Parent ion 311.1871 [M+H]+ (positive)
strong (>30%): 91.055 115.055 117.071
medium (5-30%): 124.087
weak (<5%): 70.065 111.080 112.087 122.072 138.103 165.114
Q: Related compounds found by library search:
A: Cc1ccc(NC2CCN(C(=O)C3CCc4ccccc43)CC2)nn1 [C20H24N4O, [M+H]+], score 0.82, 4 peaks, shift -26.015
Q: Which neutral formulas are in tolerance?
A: C10H24ClFN8 (+0.6 ppm), C18H22N4O (+1.5 ppm), C18H30S2 (+3.0 ppm), C13H22F4N4 (+5.7 ppm), C11H19FN10 (+6.5 ppm); 23 CHNOPSFCl formulas within 10 ppm
Q: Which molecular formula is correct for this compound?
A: C18H22N4O
Q: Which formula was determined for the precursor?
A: C18H23N4O+
Q: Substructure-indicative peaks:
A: 91.055 = benzyl/tropylium
Q: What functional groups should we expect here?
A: amide, benzene ring
Q: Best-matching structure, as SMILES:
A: CC(C)c1nnc2n1CCN(C(=O)C1CCc3ccccc31)C2
Q: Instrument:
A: Bruker timsTOF Pro 2
Q: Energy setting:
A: 60 eV
Q: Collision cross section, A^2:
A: 172.9
